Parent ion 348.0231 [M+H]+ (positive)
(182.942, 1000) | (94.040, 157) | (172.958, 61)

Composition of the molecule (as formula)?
C16H14BrNO3
What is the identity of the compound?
4-(propionylamino)phenyl 2-bromobenzoate
Structure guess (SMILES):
CCC(=O)Nc1ccc(OC(=O)c2ccccc2Br)cc1
Which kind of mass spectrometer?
Orbitrap ID-X
CE:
60% (normalized)
